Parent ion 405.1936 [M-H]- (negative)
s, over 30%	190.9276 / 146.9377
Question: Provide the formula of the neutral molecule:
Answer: C23H26N4O3
Question: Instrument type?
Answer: Orbitrap ID-X
Question: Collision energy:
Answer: merged NCE 20/30/60
